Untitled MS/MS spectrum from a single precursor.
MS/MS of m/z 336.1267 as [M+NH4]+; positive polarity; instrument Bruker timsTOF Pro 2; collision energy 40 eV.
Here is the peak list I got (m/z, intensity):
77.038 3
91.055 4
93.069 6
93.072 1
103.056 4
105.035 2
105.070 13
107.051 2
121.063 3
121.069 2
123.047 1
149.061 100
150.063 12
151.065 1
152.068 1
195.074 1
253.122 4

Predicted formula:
C17H18O4S
Number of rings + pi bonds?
9
Moieties:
benzene ring
Putative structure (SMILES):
Cc1ccccc1CS(=O)(=O)Cc1cccc2c1OCCO2
